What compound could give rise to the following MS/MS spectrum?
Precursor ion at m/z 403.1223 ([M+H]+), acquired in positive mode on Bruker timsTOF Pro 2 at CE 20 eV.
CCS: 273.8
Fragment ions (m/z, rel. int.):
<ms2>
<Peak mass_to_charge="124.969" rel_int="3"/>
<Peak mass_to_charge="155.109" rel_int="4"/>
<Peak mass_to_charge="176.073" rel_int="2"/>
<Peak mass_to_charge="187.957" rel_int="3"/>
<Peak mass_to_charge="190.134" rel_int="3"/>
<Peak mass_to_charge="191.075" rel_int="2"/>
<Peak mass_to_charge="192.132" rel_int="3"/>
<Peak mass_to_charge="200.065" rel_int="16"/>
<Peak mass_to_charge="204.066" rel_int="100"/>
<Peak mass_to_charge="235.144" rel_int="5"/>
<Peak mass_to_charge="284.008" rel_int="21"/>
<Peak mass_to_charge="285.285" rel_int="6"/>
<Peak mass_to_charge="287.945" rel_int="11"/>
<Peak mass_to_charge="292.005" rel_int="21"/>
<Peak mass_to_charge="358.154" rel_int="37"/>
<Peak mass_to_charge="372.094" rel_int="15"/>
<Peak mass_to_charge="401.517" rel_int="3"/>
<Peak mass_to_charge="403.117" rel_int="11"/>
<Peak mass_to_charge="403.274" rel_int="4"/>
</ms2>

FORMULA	C21H20ClFN2O3
SMILES	O=C1CCOc2ccccc2N1CC(=O)N(Cc1c(F)cccc1Cl)C1CC1
